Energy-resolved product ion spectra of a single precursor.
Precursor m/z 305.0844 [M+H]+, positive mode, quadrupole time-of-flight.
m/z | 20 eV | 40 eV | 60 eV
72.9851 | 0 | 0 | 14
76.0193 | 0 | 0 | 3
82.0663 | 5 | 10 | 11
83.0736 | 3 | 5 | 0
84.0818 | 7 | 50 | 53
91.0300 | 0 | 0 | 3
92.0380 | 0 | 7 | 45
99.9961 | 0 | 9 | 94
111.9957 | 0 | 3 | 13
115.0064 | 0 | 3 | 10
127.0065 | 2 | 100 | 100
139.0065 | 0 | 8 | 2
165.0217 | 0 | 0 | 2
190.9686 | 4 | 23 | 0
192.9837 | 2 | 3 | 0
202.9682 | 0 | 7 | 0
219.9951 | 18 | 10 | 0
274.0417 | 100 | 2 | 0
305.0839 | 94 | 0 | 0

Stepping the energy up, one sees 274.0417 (C10H13ClN3O2S+) lose its lead to 127.0065 (C5H4ClN2+).
{"fragments": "274.0417 C10H13ClN3O2S+, 219.9951 C6H7ClN3O2S+, 190.9686 C5H4ClN2O2S+, 127.0065 C5H4ClN2+, 84.0818 C5H10N+, 82.0663 C5H8N+", "formula": "C11H17ClN4O2S", "smiles": "CNC1CCCN(S(=O)(=O)c2cc(Cl)cnc2N)C1"}
